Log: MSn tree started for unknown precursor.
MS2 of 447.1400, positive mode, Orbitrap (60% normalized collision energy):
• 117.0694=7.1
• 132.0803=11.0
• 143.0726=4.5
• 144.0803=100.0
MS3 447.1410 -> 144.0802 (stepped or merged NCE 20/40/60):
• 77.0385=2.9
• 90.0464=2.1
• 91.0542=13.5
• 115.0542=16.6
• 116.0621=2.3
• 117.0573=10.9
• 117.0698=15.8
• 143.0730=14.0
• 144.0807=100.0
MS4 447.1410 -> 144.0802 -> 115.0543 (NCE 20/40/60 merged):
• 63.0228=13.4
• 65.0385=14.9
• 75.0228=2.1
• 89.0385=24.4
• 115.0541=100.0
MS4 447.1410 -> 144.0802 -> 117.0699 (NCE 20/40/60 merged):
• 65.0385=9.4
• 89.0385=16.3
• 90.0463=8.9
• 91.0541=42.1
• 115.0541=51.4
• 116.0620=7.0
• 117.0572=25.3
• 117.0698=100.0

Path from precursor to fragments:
C22H27N2O4S2+ -(C12H17NO4S2)-> C10H10N+ -(CH3N)-> C9H7+
C22H27N2O4S2+ -(C12H17NO4S2)-> C10H10N+ -(CHN)-> C9H9+
Q: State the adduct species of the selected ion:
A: [M+H]+
Q: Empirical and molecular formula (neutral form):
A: C22H26N2O4S2
Q: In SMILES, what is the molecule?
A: c1cc(CC)ccc1S(=O)(=O)C1CS(=O)(=O)CC1NCCc1c[nH]c2ccccc12
